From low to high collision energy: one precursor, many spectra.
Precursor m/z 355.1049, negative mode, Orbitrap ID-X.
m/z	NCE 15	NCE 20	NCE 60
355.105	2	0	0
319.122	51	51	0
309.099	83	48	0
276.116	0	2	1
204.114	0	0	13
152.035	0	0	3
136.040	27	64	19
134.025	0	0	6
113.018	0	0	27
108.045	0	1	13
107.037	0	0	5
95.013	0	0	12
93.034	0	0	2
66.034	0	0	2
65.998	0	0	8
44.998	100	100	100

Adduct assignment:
[M+HCOO]-
Product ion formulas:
309.099 C16H13N4O3-; 108.045 C6H6NO-; 44.998 CHO2-
Which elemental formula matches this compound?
C16H14N4O3
Which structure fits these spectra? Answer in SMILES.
O=C(NCc1cnn2ccccc12)Nc1ccc2c(c1)OCO2
